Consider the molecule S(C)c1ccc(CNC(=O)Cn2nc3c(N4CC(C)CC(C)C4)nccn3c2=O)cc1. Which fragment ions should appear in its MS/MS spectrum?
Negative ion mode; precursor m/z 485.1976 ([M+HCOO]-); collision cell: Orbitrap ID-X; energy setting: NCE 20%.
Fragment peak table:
# High, >30%
44.998, 439.192
# Mid, 5-30%
207.058, 184.097
